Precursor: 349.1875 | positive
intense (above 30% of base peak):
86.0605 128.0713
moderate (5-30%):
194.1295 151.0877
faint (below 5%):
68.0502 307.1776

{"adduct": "[M+H]+", "formula": "C17H24N4O4", "smiles": "COc1ccnc(N2CCN(C(=O)C3CC(O)CN3C(C)=O)CC2)c1", "name": "1-[(2R,4R)-4-hydroxy-2-[4-(4-methoxypyridin-2-yl)piperazine-1-carbonyl]pyrrolidin-1-yl]ethan-1-one", "instrument": "Bruker timsTOF Pro 2", "collision_energy": "40 eV", "ccs": "178.3"}
